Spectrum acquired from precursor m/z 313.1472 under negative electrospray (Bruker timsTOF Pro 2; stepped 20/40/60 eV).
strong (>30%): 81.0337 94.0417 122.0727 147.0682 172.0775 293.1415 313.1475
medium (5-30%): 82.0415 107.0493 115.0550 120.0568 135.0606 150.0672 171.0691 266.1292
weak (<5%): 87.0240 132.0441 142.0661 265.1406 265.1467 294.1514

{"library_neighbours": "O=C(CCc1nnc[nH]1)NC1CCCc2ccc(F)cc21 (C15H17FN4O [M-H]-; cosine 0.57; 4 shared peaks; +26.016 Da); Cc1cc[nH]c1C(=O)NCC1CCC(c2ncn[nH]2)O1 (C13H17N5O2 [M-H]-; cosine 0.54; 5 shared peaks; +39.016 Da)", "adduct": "[M-H]-", "neutral_mass": "314.1543", "candidate_formulas": "C17H19FN4O (+0.6 ppm), C13H27FO5S (-5.9 ppm), C17H22N4S (-6.5 ppm), C19H22O4 (+8.5 ppm); 33 CHNOPSFCl formulas within 10 ppm", "formula": "C17H19FN4O", "fragments": "172.0775 C11H10NO-, 147.0682 C7H7N4-, 81.0337 C5H5O-", "smiles": "O=C(NCc1ccc(C2CC2)cc1F)C1CCc2nncn2C1"}
